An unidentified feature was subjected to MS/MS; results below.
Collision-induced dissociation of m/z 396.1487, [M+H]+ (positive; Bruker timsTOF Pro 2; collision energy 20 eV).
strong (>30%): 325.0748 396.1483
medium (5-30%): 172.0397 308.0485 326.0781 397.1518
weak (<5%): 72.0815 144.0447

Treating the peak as [M+H]+ leaves a neutral of 396.1487 - 1.0073 = 395.1414 Da.
For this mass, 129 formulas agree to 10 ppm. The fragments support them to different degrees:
C11H25Cl2F2N7O2 -0.2 ppm, 82%
C20H21N5O2S -0.4 ppm, 82%
C15H22ClN9S +1.7 ppm, 82%
C17H19F2N5O4 +2.3 ppm, 82%
C22H22ClN3O2 +3.5 ppm, 92%
Formula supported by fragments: C22H22ClN3O2, +3.5 ppm, RDBE 13.
MS2 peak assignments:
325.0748 C18H14ClN2O2+, loss of pyrrolidine (C4H9N)
308.0485 C18H11ClNO2+, loss of C4H12N2
172.0397 C10H6NO2+, loss of C12H17ClN2
Proposed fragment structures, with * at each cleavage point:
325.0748 *C(CNC(=O)c1cc2ccccc2c(=O)[nH]1)c1ccccc1Cl
172.0397 *C(=O)c1cc2ccccc2c(=O)[nH]1
Confirmed: O=C(NCC(c1ccccc1Cl)N1CCCC1)c1cc2ccccc2c(=O)[nH]1 (C22H22ClN3O2).
